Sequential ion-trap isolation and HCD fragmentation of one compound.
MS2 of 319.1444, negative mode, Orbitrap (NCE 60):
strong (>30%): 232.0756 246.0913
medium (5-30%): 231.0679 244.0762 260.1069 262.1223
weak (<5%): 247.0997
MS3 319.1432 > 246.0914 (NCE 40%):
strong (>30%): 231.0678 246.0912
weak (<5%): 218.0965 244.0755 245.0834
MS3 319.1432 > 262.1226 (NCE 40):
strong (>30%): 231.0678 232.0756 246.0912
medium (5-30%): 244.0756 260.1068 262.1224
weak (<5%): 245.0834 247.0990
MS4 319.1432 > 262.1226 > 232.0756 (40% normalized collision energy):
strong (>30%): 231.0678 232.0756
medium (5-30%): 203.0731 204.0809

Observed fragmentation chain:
C20H19N2O2- -(C3H7NO)-> C17H12NO-
C20H19N2O2- -(C2H3NO)-> C18H16NO- -(C2H6)-> C16H10NO-
ADDUCT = [M-H]-
FORMULA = C20H20N2O2
SMILES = COc1cccc(-c2[nH]c3ccccc3c2C2CCC(=O)N2C)c1
